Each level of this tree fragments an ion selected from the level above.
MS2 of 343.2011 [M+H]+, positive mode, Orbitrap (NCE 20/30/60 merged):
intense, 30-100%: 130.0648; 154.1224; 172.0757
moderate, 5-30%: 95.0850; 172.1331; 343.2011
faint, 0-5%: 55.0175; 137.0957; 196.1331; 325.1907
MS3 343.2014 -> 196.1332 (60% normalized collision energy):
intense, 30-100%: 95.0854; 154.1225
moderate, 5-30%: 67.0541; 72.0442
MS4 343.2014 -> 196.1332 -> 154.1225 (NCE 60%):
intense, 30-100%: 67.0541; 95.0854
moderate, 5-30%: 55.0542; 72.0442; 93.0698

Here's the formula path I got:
C20H27N2O3+ -(C9H9NO)-> C11H18NO2+ -(C2H2O)-> C9H16NO+
Question: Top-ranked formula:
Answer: C20H26N2O3
Question: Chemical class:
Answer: Amino acids, peptides, and analogues
Question: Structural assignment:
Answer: O=C(O)CC1(CNC(=O)CCc2c[nH]c3ccccc23)CCCCC1
